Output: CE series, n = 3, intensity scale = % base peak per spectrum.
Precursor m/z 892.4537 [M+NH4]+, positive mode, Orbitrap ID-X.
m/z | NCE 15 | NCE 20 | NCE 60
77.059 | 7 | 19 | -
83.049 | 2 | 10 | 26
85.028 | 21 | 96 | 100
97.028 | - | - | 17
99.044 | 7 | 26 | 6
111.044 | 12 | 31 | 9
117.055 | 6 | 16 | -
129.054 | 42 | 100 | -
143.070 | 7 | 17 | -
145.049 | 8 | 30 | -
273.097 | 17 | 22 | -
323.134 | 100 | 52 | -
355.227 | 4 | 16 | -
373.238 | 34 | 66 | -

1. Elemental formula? C42H66O19
2. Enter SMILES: COC1C(O)C(OC2CCC3(C)C(CCC4C3CCC35COC6(COC(=O)C6)C3CCC45O)C2)OC(C)C1OC1OC(CO)C(OC2OC(CO)C(O)C(O)C2O)C(O)C1O
